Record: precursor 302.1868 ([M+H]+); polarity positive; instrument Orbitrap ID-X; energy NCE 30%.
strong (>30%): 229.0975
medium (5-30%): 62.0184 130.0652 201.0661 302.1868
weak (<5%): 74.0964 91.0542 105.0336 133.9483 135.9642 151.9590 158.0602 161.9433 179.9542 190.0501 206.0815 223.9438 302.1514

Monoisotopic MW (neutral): 301.1790. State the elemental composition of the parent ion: C17H24N3O2+. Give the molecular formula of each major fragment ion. 229.0975 C13H13N2O2+, 201.0661 C11H9N2O2+, 130.0652 C9H8N+. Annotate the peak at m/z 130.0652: C9H8N+. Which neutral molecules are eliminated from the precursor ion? C4H11N (diethylamine) to 229.0975. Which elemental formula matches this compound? C17H23N3O2. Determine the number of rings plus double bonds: 8. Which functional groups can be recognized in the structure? amide; tertiary amine; benzene ring. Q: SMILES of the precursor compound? CCN(CC)CCCNC(=O)c1cc(-c2ccccc2)on1.
